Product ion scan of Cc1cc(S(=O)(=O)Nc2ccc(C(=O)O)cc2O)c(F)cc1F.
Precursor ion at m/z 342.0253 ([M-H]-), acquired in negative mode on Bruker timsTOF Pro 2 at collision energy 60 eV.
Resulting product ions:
<mass>87.023 106.029 107.030 127.037</mass>
<i>5 7 100 32</i>
CCS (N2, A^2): 179.7
